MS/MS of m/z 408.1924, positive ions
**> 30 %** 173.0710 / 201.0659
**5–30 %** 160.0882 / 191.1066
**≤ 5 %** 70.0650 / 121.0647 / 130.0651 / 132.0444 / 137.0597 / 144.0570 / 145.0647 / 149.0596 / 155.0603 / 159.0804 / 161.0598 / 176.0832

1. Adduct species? [M+H]+
2. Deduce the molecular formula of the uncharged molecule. C23H25N3O4
3. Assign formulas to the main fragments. 201.0659 C11H9N2O2+, 191.1066 C12H15O2+, 173.0710 C10H9N2O+, 160.0882 C11H12O+, 130.0651 C9H8N+
4. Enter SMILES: COc1ccc(C2CCCN2C(=O)CCc2nc(=O)c3ccccc3[nH]2)cc1OC
5. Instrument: Orbitrap ID-X
6. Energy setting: NCE 60%
